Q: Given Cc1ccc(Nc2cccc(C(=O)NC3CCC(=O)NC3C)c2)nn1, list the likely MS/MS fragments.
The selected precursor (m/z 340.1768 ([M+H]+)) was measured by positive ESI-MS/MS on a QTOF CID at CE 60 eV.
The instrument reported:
Product m/z	92.0498	102.0351	116.0496	130.0651	142.0543	143.0620	155.0608	156.0688	168.0558	169.0641	183.0795	184.0878
abundance	0.083	0.064	0.189	0.059	0.149	0.454	0.138	0.790	0.061	0.203	0.273	1.000
annotation	C6H6N+	C7H4N+	C8H6N+	C9H8N+	C9H6N2+	C9H7N2+	C10H7N2+	C10H8N2+	C10H6N3+	C12H9O+	-	C11H10N3+
CCS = 178.9
